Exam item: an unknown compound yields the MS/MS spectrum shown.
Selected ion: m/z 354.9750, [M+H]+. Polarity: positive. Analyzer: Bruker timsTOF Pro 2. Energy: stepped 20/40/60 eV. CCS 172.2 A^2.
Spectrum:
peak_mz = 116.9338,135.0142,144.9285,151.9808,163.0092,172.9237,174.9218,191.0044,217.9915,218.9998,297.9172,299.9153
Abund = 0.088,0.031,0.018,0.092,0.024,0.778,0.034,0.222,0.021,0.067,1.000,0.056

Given [M+H]+, one obtains M = 354.9750 - 1.0073 = 353.9677 Da.
The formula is C13H11BrN2O3S (+1.0 ppm, RDBE 9).
Going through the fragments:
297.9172 C10H5BrNO3S+, loss of C3H7N
172.9237 C5H2BrO2+, loss of C8H10N2OS
151.9808 C6H2NO2S+, loss of C7H10BrNO
135.0142 C7H5NS+, loss of C6H7BrNO3
116.9338 C3H2Br+, loss of C10H10N2O3S
Each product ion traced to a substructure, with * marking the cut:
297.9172 *C(=O)c1ccsc1NC(=O)c1ccc(Br)o1
172.9237 *C(=O)c1ccc(Br)o1
151.9808 *C(=O)Nc1sccc1C(*)=O
It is 5-bromo-N-[3-(cyclopropylcarbamoyl)thiophen-2-yl]furan-2-carboxamide, C13H11BrN2O3S; SMILES string O=C(Nc1sccc1C(=O)NC1CC1)c1ccc(Br)o1.
